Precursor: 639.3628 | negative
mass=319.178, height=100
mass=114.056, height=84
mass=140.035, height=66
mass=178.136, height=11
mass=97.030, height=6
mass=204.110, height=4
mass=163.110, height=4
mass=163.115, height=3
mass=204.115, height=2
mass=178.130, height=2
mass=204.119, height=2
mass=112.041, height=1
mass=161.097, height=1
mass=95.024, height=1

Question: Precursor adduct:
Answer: [2M-H]-
Question: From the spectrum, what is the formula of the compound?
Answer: C16H24N4O3
Question: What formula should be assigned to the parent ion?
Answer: C32H47N8O6-
Question: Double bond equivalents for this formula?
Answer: 7
Question: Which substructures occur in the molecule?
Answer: carboxylic acid; urea; pyrazole
Question: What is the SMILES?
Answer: Cn1cc(NC(=O)NC2CC(C(=O)O)C2)c(C2CCCCC2)n1
Question: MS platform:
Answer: Bruker timsTOF Pro 2
Question: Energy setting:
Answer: 60 eV
Question: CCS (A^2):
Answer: 254.8
